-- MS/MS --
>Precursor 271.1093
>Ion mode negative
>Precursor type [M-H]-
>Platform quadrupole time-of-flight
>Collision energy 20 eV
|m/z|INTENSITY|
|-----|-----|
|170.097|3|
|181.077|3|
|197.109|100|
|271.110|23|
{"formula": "C15H16N2O3", "rdbe": "9", "smiles": "Cc1ccccc1-n1nccc1C1OCCC1C(=O)O"}
